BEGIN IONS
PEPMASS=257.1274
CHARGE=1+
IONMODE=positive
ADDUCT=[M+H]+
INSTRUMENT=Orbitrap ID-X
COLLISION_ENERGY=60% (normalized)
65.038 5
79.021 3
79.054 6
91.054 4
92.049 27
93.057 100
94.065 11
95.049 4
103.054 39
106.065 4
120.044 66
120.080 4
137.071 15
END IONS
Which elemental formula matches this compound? C15H16N2O2. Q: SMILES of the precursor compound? C(=O)(Cc1cccnc1)NC(CO)c1ccccc1.
